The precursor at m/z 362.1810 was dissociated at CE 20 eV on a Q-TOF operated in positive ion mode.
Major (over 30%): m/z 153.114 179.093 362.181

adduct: [M+H]+
formula: C15H22F3N5O2
rdbe: 6
smiles: Cc1cc(NC(=O)NC(CC2CCCO2)C(F)(F)F)c(N(C)C)nn1
